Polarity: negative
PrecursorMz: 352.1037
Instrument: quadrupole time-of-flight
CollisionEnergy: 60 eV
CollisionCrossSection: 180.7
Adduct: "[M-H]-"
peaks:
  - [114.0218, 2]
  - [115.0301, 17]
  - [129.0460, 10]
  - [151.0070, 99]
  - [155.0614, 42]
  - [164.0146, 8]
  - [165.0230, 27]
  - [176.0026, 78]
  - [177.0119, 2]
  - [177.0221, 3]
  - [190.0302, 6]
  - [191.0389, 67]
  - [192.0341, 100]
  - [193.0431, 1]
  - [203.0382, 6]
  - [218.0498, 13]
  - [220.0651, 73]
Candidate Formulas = C17H18ClF2N3O (+0.9 ppm), C7H19ClF3N9S (-4.2 ppm), C12H18ClF6N3 (+4.6 ppm), C10H21F2NO10 (-6.7 ppm), C8H19F4N7S2 (+8.6 ppm); 85 CHNOPSFCl formulas within 10 ppm
Formula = C17H18ClF2N3O
Name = 5-chloro-2-[1-(3,3-difluorocyclopentanecarbonyl)pyrrolidin-2-yl]-1H-1,3-benzodiazole
Smiles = O=C(C1CCC(F)(F)C1)N1CCCC1c1nc2cc(Cl)ccc2[nH]1
